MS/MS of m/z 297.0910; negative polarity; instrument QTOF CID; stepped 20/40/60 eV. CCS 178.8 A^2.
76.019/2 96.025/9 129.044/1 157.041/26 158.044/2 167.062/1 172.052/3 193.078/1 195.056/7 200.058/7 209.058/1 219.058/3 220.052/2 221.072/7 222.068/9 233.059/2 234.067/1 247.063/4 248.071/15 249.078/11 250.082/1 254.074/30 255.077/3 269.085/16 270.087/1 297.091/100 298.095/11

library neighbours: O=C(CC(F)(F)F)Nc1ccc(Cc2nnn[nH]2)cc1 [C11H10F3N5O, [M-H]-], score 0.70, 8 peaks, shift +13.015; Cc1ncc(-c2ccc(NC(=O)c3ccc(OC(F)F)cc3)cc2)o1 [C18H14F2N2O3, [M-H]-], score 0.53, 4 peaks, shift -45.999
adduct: [M-H]-
neutral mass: 298.0978
candidate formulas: C14H11FN6O (+1.5 ppm), C13H21ClF2OS (+4.4 ppm), C11H23O5PS (-7.1 ppm), C9H17F2N4O3P (-7.9 ppm); 44 CHNOPSFCl formulas within 10 ppm
formula: C14H11FN6O
fragments: 200.058 C9H6N5O-, 195.056 C12H7N2O-, 96.025 C5H3FN-
smiles: O=C(Nc1ccc(Cc2nnn[nH]2)cc1)c1ccncc1F
